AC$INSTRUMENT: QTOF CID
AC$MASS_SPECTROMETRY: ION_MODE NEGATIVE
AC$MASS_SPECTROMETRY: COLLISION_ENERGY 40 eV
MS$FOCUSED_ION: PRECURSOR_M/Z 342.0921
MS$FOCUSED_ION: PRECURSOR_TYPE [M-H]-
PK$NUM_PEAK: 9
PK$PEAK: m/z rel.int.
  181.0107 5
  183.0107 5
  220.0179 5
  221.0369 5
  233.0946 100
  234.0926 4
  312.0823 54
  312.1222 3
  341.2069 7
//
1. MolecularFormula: C17H17N3O3S
2. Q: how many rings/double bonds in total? 11
3. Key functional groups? sulfone, alcohol, benzene ring, pyrimidine
4. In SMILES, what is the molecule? OCC(Nc1ncnc2ccc(S(C)(=O)=O)cc12)c1ccccc1
5. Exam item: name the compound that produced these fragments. 2-[(6-methanesulfonylquinazolin-4-yl)amino]-2-phenylethan-1-ol
